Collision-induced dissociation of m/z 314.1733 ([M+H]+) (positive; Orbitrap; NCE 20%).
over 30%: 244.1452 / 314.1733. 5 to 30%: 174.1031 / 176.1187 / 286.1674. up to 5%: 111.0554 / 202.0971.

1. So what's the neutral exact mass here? 313.1651
2. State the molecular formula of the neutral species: C15H19N7O
3. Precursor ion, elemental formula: C15H20N7O+
4. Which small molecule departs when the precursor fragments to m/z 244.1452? CH2N4
5. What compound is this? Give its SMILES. CC(C)c1nc2ccc(NC(=O)CCCn3cnnn3)cc2[nH]1
